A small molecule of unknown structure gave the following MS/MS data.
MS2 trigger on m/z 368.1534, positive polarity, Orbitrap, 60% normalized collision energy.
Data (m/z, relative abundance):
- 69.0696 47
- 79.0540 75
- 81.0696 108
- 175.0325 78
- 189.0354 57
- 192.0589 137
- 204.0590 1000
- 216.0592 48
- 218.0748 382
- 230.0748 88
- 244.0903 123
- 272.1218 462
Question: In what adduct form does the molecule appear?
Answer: [M+H]+
Question: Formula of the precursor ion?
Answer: C19H22N5OS+
Question: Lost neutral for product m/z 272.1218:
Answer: C4H4N2O
Question: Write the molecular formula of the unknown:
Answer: C19H21N5OS
Question: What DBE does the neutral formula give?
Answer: 12
Question: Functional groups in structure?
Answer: aniline nitrogen; piperidine; thiophene; pyrimidine
Question: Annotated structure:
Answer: C1CC(COc2cnccn2)CCN1c1ncnc2sc3c(c12)CCC3
